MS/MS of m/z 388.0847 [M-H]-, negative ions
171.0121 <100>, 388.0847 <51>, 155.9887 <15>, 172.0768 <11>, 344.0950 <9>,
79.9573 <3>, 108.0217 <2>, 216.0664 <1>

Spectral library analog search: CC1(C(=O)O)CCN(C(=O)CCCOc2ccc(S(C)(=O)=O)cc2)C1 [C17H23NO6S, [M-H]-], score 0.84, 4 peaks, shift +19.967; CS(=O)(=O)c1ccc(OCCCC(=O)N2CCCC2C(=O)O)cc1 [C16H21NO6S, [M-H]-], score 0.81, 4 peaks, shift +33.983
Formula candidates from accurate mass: C16H16F4N3O2P (+0.9 ppm), C19H19NO6S (-3.4 ppm), C10H21FN5O6PS (-3.7 ppm), C18H12ClN9 (+4.0 ppm), C10H18F6N3O4P (-5.0 ppm); 72 CHNOPSFCl formulas within 5 ppm
Formula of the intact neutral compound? C19H19NO6S
Classification: Indolyl carboxylic acids and derivatives
Which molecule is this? Indeglitazar
In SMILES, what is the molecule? COc1ccc(S(=O)(=O)n2cc(CCC(=O)O)c3cc(OC)ccc32)cc1
MS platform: Orbitrap ID-X
CE: NCE 20
